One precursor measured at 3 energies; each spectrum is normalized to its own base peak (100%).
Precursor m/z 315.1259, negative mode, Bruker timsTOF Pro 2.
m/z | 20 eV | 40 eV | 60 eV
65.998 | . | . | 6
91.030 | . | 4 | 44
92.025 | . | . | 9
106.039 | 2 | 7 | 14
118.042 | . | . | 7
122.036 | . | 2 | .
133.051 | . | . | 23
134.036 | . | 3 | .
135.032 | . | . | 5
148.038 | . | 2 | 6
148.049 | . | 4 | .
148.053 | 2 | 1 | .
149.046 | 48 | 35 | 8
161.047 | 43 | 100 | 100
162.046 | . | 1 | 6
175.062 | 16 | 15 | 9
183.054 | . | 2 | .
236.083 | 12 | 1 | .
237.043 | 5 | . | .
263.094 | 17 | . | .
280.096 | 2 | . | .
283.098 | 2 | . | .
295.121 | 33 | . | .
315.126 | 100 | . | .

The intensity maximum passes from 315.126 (C16H16FN4O2-) at low energy to 161.047 (C7H5N4O-) at high energy.
What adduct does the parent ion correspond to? [M-H]-. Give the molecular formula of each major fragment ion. 295.121 C16H15N4O2-; 263.094 C15H11N4O-; 175.062 C8H7N4O-; 161.047 C7H5N4O-; 149.046 C6H5N4O-; 133.051 C6H5N4-. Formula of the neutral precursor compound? C16H17FN4O2. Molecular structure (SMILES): c1(C(OC)C(C)Nc2ncnc3onc(C)c23)ccccc1F.
